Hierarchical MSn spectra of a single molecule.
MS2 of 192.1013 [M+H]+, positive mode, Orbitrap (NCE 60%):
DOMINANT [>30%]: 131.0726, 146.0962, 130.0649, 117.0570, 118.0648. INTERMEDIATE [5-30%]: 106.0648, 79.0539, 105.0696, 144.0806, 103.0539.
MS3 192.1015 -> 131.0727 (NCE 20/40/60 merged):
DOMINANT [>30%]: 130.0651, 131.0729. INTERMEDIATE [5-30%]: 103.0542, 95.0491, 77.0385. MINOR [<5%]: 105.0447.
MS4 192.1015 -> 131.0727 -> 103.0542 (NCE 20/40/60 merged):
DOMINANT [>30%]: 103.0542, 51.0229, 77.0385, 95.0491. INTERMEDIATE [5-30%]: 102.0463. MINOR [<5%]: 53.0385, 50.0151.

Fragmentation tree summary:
C11H14NO2+ -(C2H5O2)-> C9H9N+ -(CH2N)-> C8H7+
Formula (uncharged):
C11H13NO2
Compound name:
2-methyl-1,2,3,4-tetrahydroquinoline-4-carboxylic acid
Connectivity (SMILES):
CC1CC(C(=O)O)c2ccccc2N1
